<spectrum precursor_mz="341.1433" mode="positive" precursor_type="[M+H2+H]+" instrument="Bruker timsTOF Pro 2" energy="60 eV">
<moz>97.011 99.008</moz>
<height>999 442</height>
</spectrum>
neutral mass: 338.1201
candidate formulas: C18H18N4OS (+0.7 ppm), C16H20FN2O3P (+2.4 ppm), C16H25Cl2FO2 (-3.5 ppm), C10H14F4N8O (-6.8 ppm); 69 CHNOPSFCl formulas within 10 ppm
formula: C18H18N4OS
name: 1-methyl-2-{1-[(thiophen-2-yl)methyl]-1H-1,2,3-triazole-4-carbonyl}-1,2,3,4-tetrahydroisoquinoline
smiles: CC1c2ccccc2CCN1C(=O)c1cn(Cc2cccs2)nn1
